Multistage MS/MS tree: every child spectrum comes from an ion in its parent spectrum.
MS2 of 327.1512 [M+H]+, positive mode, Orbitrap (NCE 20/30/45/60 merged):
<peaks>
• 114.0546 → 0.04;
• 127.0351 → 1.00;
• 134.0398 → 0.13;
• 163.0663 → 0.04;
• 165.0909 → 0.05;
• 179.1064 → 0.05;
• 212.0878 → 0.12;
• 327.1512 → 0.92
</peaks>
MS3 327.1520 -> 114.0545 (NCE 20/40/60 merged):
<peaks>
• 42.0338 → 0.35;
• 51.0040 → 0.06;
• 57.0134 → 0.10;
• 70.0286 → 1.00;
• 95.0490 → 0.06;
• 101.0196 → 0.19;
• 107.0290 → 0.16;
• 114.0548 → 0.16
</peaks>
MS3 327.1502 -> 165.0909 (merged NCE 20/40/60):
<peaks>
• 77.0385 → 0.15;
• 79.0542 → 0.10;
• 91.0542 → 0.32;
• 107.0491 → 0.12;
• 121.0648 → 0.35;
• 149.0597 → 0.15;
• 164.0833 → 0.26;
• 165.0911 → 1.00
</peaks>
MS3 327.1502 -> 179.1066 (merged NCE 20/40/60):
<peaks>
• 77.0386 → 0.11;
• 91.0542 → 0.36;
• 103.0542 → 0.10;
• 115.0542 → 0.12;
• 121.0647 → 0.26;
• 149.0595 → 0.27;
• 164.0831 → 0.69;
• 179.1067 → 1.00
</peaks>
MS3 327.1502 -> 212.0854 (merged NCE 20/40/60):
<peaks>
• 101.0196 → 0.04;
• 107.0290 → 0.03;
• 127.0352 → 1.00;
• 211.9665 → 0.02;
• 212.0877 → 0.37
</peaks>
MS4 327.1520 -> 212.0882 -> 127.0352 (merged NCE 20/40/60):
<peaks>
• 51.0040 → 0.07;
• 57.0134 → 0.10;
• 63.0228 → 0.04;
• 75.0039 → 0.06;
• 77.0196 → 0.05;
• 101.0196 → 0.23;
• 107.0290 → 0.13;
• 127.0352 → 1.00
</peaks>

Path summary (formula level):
C16H21F2N2O3+ -(C11H13F2NO)-> C5H8NO2+
C16H21F2N2O3+ -(C5H9NO2)-> C11H12F2NO+ -(C4H7NO)-> C7H5F2+
Elemental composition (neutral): C16H20F2N2O3
Give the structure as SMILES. O=C(C1CN(Cc2ccc(F)c(F)c2)CCO1)N1CCOCC1
Compound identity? 4-[(3,4-difluorophenyl)methyl]-2-(morpholine-4-carbonyl)morpholine
